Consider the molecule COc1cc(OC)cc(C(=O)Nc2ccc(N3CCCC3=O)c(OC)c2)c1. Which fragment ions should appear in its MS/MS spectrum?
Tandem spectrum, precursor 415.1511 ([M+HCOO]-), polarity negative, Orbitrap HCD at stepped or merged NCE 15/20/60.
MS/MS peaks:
44.998, 5 / 95.013, 11 / 122.037, 14 <C7H6O2-> / 162.055, 7 <C9H8NO2-> / 217.061, 35 <C11H9N2O3-> / 284.092, 4 <C16H14NO4-> / 297.087, 4 <C16H13N2O4-> / 353.114, 4 <C19H17N2O5-> / 354.122, 2 <C19H18N2O5-> / 369.145, 100 <C20H21N2O5->
